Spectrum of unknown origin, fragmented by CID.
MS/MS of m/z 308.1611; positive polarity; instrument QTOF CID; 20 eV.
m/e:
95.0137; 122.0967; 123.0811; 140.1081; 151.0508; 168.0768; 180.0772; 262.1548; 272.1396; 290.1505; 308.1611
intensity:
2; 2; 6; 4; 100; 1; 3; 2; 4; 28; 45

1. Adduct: [M+H]+
2. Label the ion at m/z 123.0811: C8H11O+
3. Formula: C15H21N3O4
4. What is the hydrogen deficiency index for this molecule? 7
5. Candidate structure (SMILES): CCn1nc(C(=O)N2CCCCC2CCC(=O)O)ccc1=O
